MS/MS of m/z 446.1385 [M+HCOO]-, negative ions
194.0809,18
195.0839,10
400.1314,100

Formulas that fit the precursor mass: C20H23N3O4S (-1.6 ppm), C11H25FN7O4PS (-1.8 ppm), C28H19NO2 (-3.2 ppm), C13H29ClN5O3PS (-3.6 ppm), C9H24F4N7O2PS (+4.2 ppm); 70 CHNOPSFCl formulas within 5 ppm. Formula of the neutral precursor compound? C20H23N3O4S. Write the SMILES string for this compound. O=C(C)Nc1ccc(OCC)c(S(=O)(=O)NCCc2c[nH]c3ccccc23)c1. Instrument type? Orbitrap ID-X. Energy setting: NCE 15.
